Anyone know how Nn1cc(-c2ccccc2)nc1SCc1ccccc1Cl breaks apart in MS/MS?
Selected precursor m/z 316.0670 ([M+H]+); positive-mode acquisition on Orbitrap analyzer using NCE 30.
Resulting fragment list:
(316.0669, 19)(C16H15ClN3S+) (257.0837, 4) (191.0510, 81)(C9H9N3S+) (175.0323, 18)(C9H7N2S+) (125.0150, 100)(C7H6Cl+) (117.0570, 8).
